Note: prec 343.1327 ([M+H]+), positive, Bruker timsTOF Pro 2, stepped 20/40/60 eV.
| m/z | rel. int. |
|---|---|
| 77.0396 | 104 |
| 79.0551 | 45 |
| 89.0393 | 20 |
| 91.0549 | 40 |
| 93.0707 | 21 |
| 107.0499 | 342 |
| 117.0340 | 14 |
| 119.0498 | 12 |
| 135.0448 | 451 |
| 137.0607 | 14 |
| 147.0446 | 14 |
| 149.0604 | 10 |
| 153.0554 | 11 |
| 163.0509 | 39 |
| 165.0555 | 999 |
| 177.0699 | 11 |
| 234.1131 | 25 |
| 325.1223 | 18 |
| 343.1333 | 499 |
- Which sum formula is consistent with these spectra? C15H22N2O5S
- SMILES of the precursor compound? CCNS(=O)(=O)C1CCN(Cc2cc(C(=O)O)ccc2OC)C1
